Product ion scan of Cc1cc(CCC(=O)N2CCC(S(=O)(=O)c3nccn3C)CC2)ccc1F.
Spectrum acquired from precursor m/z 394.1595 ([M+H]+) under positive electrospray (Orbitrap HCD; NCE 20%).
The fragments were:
(394.159, 100)
(230.096, 33)
(83.060, 23)
(84.081, 18)
(95.060, 16)
(248.145, 14)
(166.134, 9)
(147.022, 9)
